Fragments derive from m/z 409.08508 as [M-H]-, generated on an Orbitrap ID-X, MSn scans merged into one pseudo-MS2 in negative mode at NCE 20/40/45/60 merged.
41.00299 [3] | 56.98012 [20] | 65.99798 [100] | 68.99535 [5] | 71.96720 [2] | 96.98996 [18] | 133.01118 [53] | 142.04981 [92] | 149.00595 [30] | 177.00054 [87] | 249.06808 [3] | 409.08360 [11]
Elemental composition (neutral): C21H18N2O5S. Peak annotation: 177.00054 C9H5O2S-, 142.04981 C6H8NO3-, 65.99798 C3NO-. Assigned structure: COCCOC(=O)C1=C(N)Oc2c(c(=O)sc3ccccc23)C1c1cccnc1.
